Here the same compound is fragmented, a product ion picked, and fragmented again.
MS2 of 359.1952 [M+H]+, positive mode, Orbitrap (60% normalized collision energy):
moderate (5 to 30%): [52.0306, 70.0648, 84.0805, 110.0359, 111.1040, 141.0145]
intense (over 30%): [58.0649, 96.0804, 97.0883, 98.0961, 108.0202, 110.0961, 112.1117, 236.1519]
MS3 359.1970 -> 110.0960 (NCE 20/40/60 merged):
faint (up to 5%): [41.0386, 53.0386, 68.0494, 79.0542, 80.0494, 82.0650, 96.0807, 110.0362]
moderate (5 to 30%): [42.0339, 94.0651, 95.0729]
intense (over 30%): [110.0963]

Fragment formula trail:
C20H27N2O4+ -(C13H15NO4)-> C7H12N+
Formula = C20H26N2O4
Smiles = COc1ccccc1OCc1ccc(C(=O)NCC2CCCN(C)C2)o1
